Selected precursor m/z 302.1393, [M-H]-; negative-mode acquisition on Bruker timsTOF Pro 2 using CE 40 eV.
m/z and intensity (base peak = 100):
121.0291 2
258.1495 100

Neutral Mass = 303.1471
Precursor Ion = C17H20NO4-
Formula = C17H21NO4
Smiles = CC1N(C(=O)c2ccc(C(=O)O)cc2)CCC12CCOCC2
